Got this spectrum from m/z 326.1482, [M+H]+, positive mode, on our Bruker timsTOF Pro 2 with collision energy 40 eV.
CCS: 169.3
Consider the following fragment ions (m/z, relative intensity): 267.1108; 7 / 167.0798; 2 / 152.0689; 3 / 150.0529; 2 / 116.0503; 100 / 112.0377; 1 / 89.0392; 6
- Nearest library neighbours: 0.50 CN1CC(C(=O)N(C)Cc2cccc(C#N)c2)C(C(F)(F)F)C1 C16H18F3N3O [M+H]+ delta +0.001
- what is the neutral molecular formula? C16H18F3N3O
- Candidate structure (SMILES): CC(=O)NC1CCC(C(F)(F)F)N(Cc2cccc(C#N)c2)C1
